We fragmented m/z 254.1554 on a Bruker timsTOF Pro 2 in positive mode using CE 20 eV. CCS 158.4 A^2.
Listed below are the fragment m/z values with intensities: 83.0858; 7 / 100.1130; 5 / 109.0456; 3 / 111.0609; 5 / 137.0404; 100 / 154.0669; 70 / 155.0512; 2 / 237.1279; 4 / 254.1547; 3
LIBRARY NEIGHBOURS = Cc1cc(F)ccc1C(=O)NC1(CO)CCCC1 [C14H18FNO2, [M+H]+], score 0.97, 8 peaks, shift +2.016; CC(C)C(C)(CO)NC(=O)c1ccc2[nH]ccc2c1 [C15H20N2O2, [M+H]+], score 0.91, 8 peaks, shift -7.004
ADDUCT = [M+H]+
CANDIDATE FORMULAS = C14H20FNO2 (+1.3 ppm), C7H20FN7S (-1.5 ppm), C11H21F2NO3 (-3.3 ppm), C7H17F2N7O (+7.3 ppm), C14H23NOS (-7.6 ppm); 8 CHNOPSFCl formulas within 10 ppm
FORMULA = C14H20FNO2
PRECURSOR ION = C14H21FNO2+
GROUPS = amide, alcohol, benzene ring, aryl fluoride
SMILES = c1c(F)ccc(C(=O)NC(C)(CO)CCC)c1C
NAME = 4-fluoro-N-(1-hydroxy-2-methylpentan-2-yl)-2-methylbenzamide
